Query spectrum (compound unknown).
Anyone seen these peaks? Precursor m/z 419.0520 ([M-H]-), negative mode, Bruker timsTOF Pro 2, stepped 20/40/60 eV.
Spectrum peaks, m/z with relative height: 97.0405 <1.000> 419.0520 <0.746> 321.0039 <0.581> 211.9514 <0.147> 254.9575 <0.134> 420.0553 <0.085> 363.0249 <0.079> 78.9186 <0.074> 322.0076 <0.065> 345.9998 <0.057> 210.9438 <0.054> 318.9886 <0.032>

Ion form [M-H]-; neutral M computed as 419.0520 + 1.0073 = 420.0593.
The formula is C18H18BrFN4O2 (-1.0 ppm, RDBE 11).
Key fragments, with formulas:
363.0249 C18H12BrN4-, loss of FH5O2
321.0039 C14H11BrFN2O-, loss of C4H6N2O
254.9575 C9H5BrFN2O-, loss of C9H12N2O
211.9514 C8H4BrFN-, loss of C10H13N3O2
210.9438 C8H3BrFN-, loss of C10H14N3O2
97.0405 C4H5N2O-, loss of C14H12BrFN2O
78.9186 Br-, loss of C18H17FN4O2; bromide
Fragment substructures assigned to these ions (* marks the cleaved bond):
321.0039 *C1CCCCN1C(=O)c1cc2c(F)cc(Br)cc2[nH]1
254.9575 *N(*)C(=O)c1cc2c(F)cc(Br)cc2[nH]1
211.9514 *c1cc2c(F)cc(Br)cc2[nH]1
210.9438 *c1cc2c(F)cc(Br)cc2[nH]1
Identified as CCc1nc(C2CCCCN2C(=O)c2cc3c(F)cc(Br)cc3[nH]2)no1 (molecular formula C18H18BrFN4O2).
